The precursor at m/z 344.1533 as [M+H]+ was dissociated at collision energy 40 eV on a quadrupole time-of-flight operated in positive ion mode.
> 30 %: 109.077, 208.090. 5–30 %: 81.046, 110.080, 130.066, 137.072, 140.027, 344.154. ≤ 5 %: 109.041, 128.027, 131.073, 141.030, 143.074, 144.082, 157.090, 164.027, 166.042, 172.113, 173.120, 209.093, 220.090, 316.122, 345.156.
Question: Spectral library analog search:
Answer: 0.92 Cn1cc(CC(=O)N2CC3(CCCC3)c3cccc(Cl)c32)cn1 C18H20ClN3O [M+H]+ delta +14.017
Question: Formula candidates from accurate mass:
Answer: C19H22ClN3O (+2.6 ppm), C15H28Cl2FNO2 (-6.1 ppm), C9H22FN7O4S (+6.5 ppm), C12H19ClFN9 (+7.1 ppm), C14H24F3NO3S (+9.1 ppm); 49 CHNOPSFCl formulas within 10 ppm
Question: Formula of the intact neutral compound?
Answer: C19H22ClN3O
Question: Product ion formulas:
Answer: 208.090 C12H15ClN+, 140.027 C7H7ClN+, 130.066 C9H8N+, 109.077 C6H9N2+, 81.046 C4H5N2+
Question: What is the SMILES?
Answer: CCn1cc(CC(=O)N2CC3(CCCC3)c3cccc(Cl)c32)cn1
